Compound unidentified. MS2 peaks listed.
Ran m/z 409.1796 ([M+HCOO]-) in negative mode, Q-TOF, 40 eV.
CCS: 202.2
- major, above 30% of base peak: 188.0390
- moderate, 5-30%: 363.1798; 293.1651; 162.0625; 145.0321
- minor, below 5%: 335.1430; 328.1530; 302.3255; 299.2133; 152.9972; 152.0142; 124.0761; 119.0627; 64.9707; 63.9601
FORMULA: C19H28N2O3S
SMILES: c1ccccc1CCC1CCCN1C(=O)NCC1CCS(=O)(=O)CC1
NAME: N-[(1,1-dioxo-1lambda6-thian-4-yl)methyl]-2-(2-phenylethyl)pyrrolidine-1-carboxamide
